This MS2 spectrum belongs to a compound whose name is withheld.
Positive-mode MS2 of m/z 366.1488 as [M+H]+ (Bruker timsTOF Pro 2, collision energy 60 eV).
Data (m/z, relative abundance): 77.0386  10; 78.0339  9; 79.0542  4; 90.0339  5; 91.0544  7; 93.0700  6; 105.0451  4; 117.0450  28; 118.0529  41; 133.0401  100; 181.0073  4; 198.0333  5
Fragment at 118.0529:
C7H6N2+
Anyone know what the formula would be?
C17H23N3O4S
Index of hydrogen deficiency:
8
Predicted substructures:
sulfonamide, pyridine
Structure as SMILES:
CCOC1CC(NS(=O)(=O)c2c[nH]c3ncccc23)C12CCOCC2
